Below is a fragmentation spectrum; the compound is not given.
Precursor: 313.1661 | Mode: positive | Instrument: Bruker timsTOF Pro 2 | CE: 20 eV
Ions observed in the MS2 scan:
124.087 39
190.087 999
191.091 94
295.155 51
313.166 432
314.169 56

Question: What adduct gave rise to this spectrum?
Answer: [M+H]+
Question: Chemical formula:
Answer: C17H20N4O2
Question: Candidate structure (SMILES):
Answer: Cc1nnc(CN2Cc3ccccc3C(C(=O)O)C2)n1C1CC1
